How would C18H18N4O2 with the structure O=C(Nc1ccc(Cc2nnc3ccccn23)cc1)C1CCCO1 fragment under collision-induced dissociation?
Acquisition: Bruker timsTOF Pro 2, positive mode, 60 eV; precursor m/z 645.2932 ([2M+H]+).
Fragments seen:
106.066: 2 [C7H8N+] | 132.056: 25 [C7H6N3+] | 225.115: 17 [C13H13N4+] | 323.151: 100 [C18H19N4O2+].
CCS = 248.4
